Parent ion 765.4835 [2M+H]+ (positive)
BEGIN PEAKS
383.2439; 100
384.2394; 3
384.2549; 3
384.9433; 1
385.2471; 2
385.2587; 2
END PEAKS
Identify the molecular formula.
C22H30N4O2
Can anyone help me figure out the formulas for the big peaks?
383.2439 C22H31N4O2+
Which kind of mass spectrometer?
Bruker timsTOF Pro 2
CE:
20 eV
Collision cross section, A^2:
280.9
